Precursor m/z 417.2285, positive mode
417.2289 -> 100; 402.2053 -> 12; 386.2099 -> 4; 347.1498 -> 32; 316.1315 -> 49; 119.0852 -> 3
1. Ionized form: [M+H]+
2. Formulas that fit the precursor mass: C17H32N6O4S (+1.6 ppm), C24H32O6 (+3.2 ppm), C10H26F6N10O (+4.1 ppm), C15H29FN10OS (-4.4 ppm); 52 CHNOPSFCl formulas within 5 ppm
3. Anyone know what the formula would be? C24H32O6
4. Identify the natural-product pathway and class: Shikimates and Phenylpropanoids > Lignans > Dibenzocyclooctadienes lignans
5. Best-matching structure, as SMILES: O(C)c1cc2c(c(OC)c1OC)-c1c(cc(OC)c(OC)c1OC)CC(C)C(C)C2
6. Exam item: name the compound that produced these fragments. schisandrin A
7. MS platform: Orbitrap ID-X
8. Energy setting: NCE 20%
